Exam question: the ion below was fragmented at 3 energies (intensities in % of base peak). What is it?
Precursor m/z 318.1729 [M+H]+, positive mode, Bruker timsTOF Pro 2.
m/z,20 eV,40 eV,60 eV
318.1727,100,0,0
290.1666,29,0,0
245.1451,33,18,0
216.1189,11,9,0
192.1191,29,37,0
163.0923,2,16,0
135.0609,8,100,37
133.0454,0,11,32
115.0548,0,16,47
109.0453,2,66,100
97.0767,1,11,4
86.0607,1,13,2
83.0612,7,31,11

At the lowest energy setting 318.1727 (C16H21FN5O+) is the base peak; at the highest, 109.0453 (C7H6F+) is.
Peak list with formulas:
192.1191 C12H15FN+, 163.0923 C11H12F+, 135.0609 C9H8F+, 133.0454 C9H6F+, 109.0453 C7H6F+
What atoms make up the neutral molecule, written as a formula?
C16H20FN5O
Write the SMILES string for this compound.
NC(=O)Cn1cc(CN2CCCCC2c2ccc(F)cc2)nn1
